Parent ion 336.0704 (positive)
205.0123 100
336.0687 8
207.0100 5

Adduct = [M+H]+
Neutral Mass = 335.0628
Formula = C16H14FNO4S
Fragments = 207.0100 C10H7O3S+, 205.0123 C11H6FOS+
Smiles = O=C(O)C1CN(C(=O)c2ccc(-c3ccccc3F)s2)CCO1
Name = 4-[5-(2-fluorophenyl)thiophene-2-carbonyl]morpholine-2-carboxylic acid
Instrument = Bruker timsTOF Pro 2
Collision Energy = 20 eV
Ccs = 172.8
